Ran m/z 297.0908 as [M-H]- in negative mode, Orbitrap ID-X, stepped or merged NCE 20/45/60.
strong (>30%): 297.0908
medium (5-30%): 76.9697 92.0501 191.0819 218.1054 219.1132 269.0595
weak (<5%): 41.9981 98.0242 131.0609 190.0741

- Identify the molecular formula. C13H18N2O4S
- Annotated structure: CS(=O)(=O)Nc1ccc(C(=O)NCC2(O)CCC2)cc1
